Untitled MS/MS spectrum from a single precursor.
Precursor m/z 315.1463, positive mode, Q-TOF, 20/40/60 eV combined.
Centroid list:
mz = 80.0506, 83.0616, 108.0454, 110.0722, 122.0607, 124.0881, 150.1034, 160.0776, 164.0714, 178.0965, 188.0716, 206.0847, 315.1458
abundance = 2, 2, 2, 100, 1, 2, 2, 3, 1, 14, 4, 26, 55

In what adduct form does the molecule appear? [M+H]+. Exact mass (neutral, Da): 314.1379. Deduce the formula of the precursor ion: C16H19N4O3+. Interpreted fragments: 188.0716 C11H10NO2+, 178.0965 C9H12N3O+, 110.0722 C5H8N3+. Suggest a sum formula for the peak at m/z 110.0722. C5H8N3+. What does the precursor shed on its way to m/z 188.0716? C5H9N3O. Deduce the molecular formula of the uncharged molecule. C16H18N4O3. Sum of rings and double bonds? 10. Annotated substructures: amide, lactam, phenol, benzene ring, pyrazole. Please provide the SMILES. c1(O)ccccc1NC(=O)C1CCC(=O)N(c2cnn(C)c2)C1.
